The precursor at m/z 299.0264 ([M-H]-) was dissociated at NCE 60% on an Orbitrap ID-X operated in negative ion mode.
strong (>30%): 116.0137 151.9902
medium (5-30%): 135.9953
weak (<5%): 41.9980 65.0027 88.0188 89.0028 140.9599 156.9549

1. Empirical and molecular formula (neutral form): C12H13ClN2O3S
2. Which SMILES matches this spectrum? CC(C)(C)C(=O)NS(=O)(=O)c1ccc(C#N)c(Cl)c1
